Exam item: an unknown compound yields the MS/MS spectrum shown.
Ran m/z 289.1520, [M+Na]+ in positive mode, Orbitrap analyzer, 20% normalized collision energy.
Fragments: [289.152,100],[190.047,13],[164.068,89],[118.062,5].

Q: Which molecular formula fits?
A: C14H22N2O3
Q: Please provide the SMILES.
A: O=C(O)C1C2CCC(C2)N1C(=O)NC1CCCCC1
